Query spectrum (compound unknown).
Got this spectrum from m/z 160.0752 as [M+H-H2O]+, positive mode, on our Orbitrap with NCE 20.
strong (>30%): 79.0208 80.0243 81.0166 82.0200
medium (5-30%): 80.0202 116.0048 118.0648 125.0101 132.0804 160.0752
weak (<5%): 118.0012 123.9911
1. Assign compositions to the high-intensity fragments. 132.0804 C9H10N+; 118.0648 C8H8N+
2. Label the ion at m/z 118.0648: C8H8N+
3. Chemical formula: C10H11NO2
4. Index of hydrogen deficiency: 6
5. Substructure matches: carboxylic acid, aniline nitrogen, benzene ring
6. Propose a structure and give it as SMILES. O=C(O)CC1CNc2ccccc21
